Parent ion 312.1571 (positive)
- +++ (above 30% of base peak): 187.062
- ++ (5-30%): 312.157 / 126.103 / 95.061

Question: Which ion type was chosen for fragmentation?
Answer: [M+H]+
Question: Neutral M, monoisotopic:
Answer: 311.1495
Question: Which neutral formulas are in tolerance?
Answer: C15H17N7O (+1.2 ppm), C13H22N5O2P (-4.1 ppm), C13H27FNO2PS (+4.5 ppm), C17H23F2NS (-6.8 ppm); 29 CHNOPSFCl formulas within 10 ppm
Question: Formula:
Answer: C15H17N7O
Question: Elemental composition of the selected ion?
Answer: C15H18N7O+
Question: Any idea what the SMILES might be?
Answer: CN(Cc1cnn(C)c1)C(=O)Nc1ccc(-n2cccn2)nc1
Question: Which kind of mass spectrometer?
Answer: Bruker timsTOF Pro 2
Question: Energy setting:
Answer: 20 eV
Question: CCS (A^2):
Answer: 175.6
